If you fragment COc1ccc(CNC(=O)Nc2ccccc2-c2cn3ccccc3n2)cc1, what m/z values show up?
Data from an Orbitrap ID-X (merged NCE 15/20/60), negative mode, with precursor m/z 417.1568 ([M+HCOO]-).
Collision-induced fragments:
| m/z | rel. int. |
|---|---|
| 44.9977 | 100 |
| 208.0874 | 53 |
| 371.1510 | 20 |
